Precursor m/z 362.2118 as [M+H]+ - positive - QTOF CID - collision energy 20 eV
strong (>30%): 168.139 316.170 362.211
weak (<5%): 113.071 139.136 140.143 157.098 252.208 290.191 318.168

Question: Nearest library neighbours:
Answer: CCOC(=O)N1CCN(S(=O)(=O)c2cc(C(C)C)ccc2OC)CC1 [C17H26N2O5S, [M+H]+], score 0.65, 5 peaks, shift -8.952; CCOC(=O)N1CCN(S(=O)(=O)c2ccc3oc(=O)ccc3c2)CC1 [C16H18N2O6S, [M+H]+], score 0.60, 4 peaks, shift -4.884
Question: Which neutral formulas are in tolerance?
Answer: C16H28F5NO2 (+1.4 ppm), C16H31N3O4S (+2.8 ppm), C19H28ClN5 (+3.3 ppm), C18H32ClNO4 (+7.0 ppm); 34 CHNOPSFCl formulas within 10 ppm
Question: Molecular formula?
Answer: C16H31N3O4S
Question: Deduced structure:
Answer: CCOC(=O)N1CCN(S(=O)(=O)N2CCC(C(C)(C)C)CC2)CC1
